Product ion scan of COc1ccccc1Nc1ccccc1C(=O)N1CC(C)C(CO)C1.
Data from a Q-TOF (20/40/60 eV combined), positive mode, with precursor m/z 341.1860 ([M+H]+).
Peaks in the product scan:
strong (>30%): 226.0870 [C14H12NO2+] 211.0633 [C13H9NO2+] 183.0684 [C12H9NO+]
medium (5-30%): 154.0657 [C11H8N+] 155.0729 [C11H9N+] 341.1867 [C20H25N2O3+]
weak (<5%): 116.1073 [C6H14NO+] 129.0578 [C9H7N+]
